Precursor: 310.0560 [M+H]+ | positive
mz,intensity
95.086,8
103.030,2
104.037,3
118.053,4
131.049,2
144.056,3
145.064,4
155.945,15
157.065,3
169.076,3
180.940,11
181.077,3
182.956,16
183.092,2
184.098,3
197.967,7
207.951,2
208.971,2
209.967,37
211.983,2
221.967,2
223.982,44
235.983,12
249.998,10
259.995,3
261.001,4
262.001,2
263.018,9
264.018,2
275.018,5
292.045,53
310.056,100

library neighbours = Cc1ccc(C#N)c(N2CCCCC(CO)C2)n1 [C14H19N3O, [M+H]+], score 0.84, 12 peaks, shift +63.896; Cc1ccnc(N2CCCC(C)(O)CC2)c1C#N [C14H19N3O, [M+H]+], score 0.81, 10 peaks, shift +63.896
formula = C13H16BrN3O
fragments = 292.045 C13H15BrN3+, 223.982 C8H7BrN3+, 209.967 C7H5BrN3+
smiles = CC1CC(CO)CN(c2ncc(Br)cc2C#N)C1
instrument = Bruker timsTOF Pro 2
collision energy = 20/40/60 eV combined
